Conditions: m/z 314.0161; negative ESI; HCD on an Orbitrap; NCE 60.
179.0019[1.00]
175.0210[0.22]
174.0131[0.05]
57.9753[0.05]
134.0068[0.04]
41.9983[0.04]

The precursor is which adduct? [M-H]-
Which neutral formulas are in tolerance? C15H10ClN3OS (+0.2 ppm), C13H3F6N3 (+0.8 ppm), C13H6FN5O2S (+2.4 ppm), C12H8ClF6N (-5.0 ppm); 33 CHNOPSFCl formulas within 5 ppm
Candidate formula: C15H10ClN3OS
Assigned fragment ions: 175.0210 C8H5N3S-; 174.0131 C8H4N3S-; 41.9983 CNO-
Candidate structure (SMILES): O=C(Nc1nc(-c2ccncc2)cs1)c1cccc(Cl)c1
